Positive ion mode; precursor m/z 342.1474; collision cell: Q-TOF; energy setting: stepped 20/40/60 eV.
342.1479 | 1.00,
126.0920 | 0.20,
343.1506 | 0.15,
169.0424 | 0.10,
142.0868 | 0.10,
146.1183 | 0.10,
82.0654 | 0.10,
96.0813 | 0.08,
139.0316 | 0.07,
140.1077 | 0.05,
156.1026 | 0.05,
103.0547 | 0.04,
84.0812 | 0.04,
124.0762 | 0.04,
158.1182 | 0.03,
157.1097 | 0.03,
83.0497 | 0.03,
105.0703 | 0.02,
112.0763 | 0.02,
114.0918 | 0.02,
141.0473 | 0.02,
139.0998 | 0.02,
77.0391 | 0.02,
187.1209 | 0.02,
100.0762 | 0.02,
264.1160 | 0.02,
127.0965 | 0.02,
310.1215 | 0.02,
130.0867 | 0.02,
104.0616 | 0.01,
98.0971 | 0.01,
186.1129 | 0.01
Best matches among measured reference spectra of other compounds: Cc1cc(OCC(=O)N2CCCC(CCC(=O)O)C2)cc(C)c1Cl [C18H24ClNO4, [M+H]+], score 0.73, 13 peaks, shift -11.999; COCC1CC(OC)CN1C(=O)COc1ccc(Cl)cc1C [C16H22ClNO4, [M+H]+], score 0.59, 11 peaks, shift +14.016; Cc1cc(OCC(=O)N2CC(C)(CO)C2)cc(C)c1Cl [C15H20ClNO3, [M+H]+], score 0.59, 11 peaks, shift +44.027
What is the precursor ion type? [M+H]+
Candidate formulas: C16H24FN3S2 (+1.6 ppm), C17H24ClNO4 (+2.2 ppm), C21H18F3N (+2.9 ppm), C15H21ClFN5O (-5.1 ppm); 54 CHNOPSFCl formulas within 10 ppm
Which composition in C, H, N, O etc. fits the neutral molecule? C17H24ClNO4
Which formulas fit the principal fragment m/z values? 169.0424 C9H10ClO+, 146.1183 C7H16NO2+, 142.0868 C7H12NO2+, 140.1077 C8H14NO+, 139.0316 C8H8Cl+, 126.0920 C7H12NO+, 96.0813 C6H10N+, 82.0654 C5H8N+
Structure, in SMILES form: COCC1(CO)CCN(C(=O)COc2cc(C)c(Cl)c(C)c2)C1
